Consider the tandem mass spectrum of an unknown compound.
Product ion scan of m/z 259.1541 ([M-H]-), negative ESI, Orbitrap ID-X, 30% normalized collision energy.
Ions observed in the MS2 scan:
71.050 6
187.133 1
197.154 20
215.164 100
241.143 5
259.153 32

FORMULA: C13H24O5
SMILES: CC(O)CCCCCCC(CCC(=O)O)C(=O)O
